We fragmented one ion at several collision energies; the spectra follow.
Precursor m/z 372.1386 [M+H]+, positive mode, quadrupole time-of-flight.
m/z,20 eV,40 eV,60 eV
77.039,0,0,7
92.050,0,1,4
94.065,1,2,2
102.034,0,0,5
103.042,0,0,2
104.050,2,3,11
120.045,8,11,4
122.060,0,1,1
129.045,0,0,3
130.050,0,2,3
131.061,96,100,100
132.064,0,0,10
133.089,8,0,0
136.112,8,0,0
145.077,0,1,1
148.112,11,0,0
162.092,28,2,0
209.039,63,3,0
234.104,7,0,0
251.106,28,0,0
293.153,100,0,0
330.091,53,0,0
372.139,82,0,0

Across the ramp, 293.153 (C18H19N3O+) is the base peak at the low end and 131.061 (C8H7N2+) at the high end.
fragments: 330.091 C16H16N3O3S+, 293.153 C18H19N3O+, 162.092 C10H12NO+, 148.112 C10H14N+, 131.061 C8H7N2+, 120.045 C7H6NO+, 104.050 C7H6N+
formula: C19H21N3O3S
smiles: CC(C)N(C(=O)CN(c1cccc(C#N)c1)S(C)(=O)=O)c1ccccc1
